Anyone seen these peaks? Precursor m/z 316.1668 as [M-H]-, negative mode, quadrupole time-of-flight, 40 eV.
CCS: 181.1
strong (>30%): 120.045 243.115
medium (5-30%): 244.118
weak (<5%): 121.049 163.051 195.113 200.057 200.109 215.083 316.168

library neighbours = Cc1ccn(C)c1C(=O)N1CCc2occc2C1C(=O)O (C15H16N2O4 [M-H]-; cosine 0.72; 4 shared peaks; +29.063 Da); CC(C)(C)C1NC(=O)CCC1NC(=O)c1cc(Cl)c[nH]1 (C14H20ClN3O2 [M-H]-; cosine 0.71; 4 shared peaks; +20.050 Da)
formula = C17H23N3O3
precursor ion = C17H22N3O3-
fragments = 243.115 C14H15N2O2-; 200.109 C13H14NO-; 120.045 C7H6NO-
smiles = CN(C)C(=O)C1(NC(=O)c2ccc(C(N)=O)cc2)CCCCC1
